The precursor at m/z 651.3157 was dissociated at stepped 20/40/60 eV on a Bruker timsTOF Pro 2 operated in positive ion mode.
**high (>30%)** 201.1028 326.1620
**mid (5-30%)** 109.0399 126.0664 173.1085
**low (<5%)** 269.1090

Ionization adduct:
[2M+H]+
Theoretical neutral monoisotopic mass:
325.1539
What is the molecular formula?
C17H19N5O2
Structure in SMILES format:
Cn1cnc(C(=O)NC2CC(=O)N(C3CC3)C2c2cccnc2)c1
